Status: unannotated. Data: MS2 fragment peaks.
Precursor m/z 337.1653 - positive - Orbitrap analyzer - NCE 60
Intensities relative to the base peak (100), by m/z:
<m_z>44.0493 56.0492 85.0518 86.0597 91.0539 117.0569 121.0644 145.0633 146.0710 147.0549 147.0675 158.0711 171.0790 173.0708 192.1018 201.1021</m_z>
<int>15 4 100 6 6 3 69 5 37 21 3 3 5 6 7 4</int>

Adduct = [M+H]+
Formula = C19H20N4O2
Smiles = Cc1ccccc1OCC(=O)NCCn1ccc(-c2ccccn2)n1
